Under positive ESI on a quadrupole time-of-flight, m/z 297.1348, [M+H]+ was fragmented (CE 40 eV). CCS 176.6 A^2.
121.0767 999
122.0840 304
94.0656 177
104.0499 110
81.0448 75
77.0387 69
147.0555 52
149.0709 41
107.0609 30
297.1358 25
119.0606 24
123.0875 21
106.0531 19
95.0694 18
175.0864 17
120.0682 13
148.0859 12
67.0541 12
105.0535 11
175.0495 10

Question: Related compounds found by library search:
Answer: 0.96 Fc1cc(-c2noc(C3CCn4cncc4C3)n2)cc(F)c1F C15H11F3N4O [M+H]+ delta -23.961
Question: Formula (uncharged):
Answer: C16H16N4O2
Question: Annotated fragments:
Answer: 122.0840 C7H10N2+; 121.0767 C7H9N2+; 94.0656 C6H8N+
Question: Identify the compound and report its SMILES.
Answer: COc1ccc(-c2noc(C3CCn4cncc4C3)n2)cc1
